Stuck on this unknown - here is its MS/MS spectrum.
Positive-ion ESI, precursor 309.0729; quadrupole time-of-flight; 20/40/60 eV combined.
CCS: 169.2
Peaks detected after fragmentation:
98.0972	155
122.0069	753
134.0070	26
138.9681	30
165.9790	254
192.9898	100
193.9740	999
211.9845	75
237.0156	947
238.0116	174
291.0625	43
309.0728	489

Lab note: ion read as [M+H]+, so M = 309.0729 - 1.0073 = 308.0656 Da.
Exam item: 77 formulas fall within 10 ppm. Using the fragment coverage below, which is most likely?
C14H16N2O2S2 +1.0 ppm, 95%
C11H12ClF3N4O +1.5 ppm, 62%
C10H12F3N4O2P +2.0 ppm, 72%
C8H19Cl2FN4OS +5.1 ppm, 67%
Formula C14H16N2O2S2 matches the most product ion signal (+1.0 ppm, 8 rings plus double bonds).
With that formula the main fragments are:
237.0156 C10H9N2OS2+, loss of C4H8O
193.9740 C8H4NOS2+, loss of C6H13NO
192.9898 C8H5N2S2+, loss of C6H12O2
165.9790 C7H4NS2+, loss of C7H13NO2
98.0972 C6H12N+, loss of C8H5NO2S2
The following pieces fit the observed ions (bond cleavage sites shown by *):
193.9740 *C(=O)c1csc(-c2cccs2)n1
165.9790 *c1csc(-c2cccs2)n1
We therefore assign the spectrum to s1cccc1-c1nc(C(=O)N2CCOC(C)(C)C2)cs1, a compound of formula C14H16N2O2S2.
